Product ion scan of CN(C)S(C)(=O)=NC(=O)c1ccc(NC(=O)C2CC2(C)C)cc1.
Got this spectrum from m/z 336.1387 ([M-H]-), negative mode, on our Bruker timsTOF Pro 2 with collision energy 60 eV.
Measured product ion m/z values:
- +++ (> 30 %): 117.046
- ++ (5–30 %): 91.043 [C6H5N-] 187.100 [C12H13NO-]
- + (≤ 5 %): 95.051 [C6H7O-] 120.044 [C7H6NO-] 147.057
Collision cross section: 193.4
